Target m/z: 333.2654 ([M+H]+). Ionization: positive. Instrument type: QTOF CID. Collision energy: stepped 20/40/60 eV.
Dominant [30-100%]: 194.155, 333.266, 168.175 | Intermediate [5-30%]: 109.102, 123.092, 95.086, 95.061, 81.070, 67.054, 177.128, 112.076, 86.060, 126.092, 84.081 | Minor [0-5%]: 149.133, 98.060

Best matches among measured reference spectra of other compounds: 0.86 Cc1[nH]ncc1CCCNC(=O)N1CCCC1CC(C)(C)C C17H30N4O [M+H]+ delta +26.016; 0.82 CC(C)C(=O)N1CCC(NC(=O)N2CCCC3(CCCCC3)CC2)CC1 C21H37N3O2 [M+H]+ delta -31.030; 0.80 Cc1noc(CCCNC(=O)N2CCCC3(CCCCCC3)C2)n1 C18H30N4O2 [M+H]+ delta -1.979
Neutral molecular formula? C19H32N4O
Substructures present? urea; pyrazole
Write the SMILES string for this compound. CC(Cc1cnn(C)c1)NC(=O)N1CCCC2(CCCCC2)CC1
Compound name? N-[1-(1-methyl-1H-pyrazol-4-yl)propan-2-yl]-9-azaspiro[5.6]dodecane-9-carboxamide
